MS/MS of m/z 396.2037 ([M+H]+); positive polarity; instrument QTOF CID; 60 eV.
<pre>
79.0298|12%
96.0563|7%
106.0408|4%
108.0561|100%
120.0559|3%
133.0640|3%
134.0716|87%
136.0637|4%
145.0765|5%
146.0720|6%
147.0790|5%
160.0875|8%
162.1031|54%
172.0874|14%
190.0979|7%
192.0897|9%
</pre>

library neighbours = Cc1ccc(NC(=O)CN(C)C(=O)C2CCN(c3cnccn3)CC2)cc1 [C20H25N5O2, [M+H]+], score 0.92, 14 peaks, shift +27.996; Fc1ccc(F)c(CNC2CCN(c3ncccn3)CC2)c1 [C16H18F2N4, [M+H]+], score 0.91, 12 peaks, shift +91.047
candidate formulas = C21H25N5O3 (+1.7 ppm), C12H30N9O2PS (-4.2 ppm), C10H27F2N7O7 (+6.1 ppm); 63 CHNOPSFCl formulas within 10 ppm
formula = C21H25N5O3
fragments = 162.1031 C9H12N3+, 134.0716 C7H8N3+, 108.0561 C5H6N3+
smiles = C(=O)(Nc1ccc(OC)c(N2CCCC2=O)c1)C1CCN(c2ncccn2)CC1
